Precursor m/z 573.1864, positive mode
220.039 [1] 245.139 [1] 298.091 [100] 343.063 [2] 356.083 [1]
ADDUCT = [2M+Na]+
NEUTRAL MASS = 275.0991
FORMULA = C12H18FNO3S
INSTRUMENT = Bruker timsTOF Pro 2
COLLISION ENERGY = 40 eV
CCS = 243.9
